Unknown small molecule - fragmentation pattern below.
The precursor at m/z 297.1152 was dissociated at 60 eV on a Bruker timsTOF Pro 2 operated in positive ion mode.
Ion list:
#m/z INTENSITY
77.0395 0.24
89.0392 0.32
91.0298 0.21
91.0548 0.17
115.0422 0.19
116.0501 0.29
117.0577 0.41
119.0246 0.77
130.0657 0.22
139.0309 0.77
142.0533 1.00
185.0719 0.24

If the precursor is [M+H]+, then M = 297.1152 - 1.0073 = 296.1079 Da.
Even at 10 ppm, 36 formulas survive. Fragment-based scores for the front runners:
C13H14F2N4O2 -1.9 ppm, 100%
C16H13FN4O +2.0 ppm, 100%
C11H16N6O2S +8.0 ppm, 100%
Coverage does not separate C16H13FN4O from C13H14F2N4O2; the formula is C16H13FN4O (+2.0 ppm, RDBE 12).
Identify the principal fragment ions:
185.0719 C11H9N2O+, loss of C5H5FN2
139.0309 C6H4FN2O+, loss of C10H10N2
119.0246 C6H3N2O+, loss of C10H11FN2
Fragments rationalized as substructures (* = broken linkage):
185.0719 *C(=O)c1cc(C)n(-c2ccccc2)n1
139.0309 *C(=O)Nc1ccc(F)nc1
119.0246 *C(=O)Nc1ccc(*)nc1
Solution: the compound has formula C16H13FN4O and SMILES Cc1cc(C(=O)Nc2ccc(F)nc2)nn1-c1ccccc1.
